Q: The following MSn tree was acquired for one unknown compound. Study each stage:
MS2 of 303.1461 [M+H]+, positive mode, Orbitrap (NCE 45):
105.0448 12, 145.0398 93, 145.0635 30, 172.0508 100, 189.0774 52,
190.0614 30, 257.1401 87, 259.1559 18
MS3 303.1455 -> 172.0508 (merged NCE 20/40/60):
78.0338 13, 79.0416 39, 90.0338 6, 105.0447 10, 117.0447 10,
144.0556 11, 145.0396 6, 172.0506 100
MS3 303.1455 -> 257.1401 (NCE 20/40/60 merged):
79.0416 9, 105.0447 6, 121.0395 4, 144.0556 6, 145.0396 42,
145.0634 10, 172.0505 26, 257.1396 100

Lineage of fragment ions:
C15H19N4O3+ -(C6H13NO2)-> C9H6N3O+
C15H19N4O3+ -(CH2O2)-> C14H17N4O+
1. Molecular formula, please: C15H18N4O3
2. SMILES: CCC(C)C(NC(=O)c1cnn(-c2cccnc2)c1)C(=O)O
